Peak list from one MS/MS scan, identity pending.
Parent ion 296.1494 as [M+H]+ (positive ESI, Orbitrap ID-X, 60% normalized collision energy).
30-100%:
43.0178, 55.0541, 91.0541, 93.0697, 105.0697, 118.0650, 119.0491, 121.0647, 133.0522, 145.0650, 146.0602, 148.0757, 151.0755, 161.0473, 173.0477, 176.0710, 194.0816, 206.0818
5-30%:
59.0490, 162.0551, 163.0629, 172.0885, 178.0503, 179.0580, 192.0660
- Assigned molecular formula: C15H21NO5
- What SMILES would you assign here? COc1c(C)c(OCC(O)C(C)(C)O)cc2c1CNC2=O
- What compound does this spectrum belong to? Arcopiniol C
